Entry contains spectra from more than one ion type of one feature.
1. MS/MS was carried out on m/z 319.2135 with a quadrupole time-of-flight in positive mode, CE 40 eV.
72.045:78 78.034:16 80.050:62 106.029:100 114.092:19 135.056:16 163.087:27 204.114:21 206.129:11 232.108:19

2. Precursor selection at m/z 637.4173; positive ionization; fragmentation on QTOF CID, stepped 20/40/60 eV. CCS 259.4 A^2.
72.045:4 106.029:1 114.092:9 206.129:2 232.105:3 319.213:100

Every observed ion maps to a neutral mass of 318.2062 from 319.2135 as [M+H]+, 318.2050 from 637.4173 as [2M+H]+.
Identify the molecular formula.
C17H26N4O2
Assign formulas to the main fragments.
from the [M+H]+ precursor, 204.114 C11H14N3O+, 163.087 C9H11N2O+, 106.029 C6H4NO+, 80.050 C5H6N+, 72.045 C3H6NO+
In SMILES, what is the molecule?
C(=O)(N1CCCN(C(=O)c2ccncc2)CC1)N(CC)C(C)C
